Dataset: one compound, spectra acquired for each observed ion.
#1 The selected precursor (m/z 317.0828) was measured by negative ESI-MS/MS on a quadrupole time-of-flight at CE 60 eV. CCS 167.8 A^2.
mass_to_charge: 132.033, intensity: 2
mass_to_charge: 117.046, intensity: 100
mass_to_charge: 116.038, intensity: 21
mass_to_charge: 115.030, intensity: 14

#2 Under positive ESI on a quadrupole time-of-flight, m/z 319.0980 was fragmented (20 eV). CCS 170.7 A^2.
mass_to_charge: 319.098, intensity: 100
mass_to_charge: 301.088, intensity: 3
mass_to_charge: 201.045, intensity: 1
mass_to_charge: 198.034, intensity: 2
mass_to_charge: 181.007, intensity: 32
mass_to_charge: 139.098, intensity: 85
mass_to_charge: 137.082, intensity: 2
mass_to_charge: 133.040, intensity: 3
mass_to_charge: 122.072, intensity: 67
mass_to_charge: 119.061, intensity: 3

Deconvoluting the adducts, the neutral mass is 318.0901 from 317.0828 as [M-H]-; 318.0907 from 319.0980 as [M+H]+.
What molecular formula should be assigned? C13H14N6O2S
For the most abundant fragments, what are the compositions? from the [M+H]+ precursor, 181.007 C7H5N2O2S+, 139.098 C6H11N4+, 122.072 C6H8N3+, 119.061 C7H7N2+
Connectivity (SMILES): O=S(=O)(NC1CCCn2ncnc21)c1c[nH]c2ncccc12
